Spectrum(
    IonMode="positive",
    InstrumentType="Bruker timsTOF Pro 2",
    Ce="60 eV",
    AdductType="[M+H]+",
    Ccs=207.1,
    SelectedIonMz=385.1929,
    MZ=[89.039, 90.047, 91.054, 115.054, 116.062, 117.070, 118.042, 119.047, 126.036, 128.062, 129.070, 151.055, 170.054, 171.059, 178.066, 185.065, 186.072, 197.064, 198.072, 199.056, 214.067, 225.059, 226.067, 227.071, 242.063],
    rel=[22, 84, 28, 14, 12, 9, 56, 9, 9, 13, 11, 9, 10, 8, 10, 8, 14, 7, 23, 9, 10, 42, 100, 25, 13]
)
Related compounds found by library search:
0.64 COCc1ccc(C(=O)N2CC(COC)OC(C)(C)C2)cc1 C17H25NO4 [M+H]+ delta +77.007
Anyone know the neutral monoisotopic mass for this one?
384.1849
Assigned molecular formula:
C22H25FN2O3
Any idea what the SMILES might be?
O=C(Nc1cc(F)ccc1OCC1CC1)c1ccc(CN2CCOCC2)cc1
State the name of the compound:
N-[2-(cyclopropylmethoxy)-5-fluorophenyl]-4-[(morpholin-4-yl)methyl]benzamide
